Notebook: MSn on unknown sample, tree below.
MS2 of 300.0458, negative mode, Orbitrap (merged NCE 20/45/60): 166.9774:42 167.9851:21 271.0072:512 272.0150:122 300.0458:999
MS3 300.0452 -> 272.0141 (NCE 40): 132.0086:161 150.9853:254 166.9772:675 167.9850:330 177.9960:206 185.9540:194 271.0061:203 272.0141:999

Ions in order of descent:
C13H15ClNO3S- -(C2H4)-> C11H11ClNO3S-
Adduct: [M-H]-
Formula: C13H16ClNO3S
Name: 2-chloro-6-ethoxy-4-(4-morpholinylcarbothioyl)phenol
Smiles: CCOc1cc(C(=S)N2CCOCC2)cc(Cl)c1O
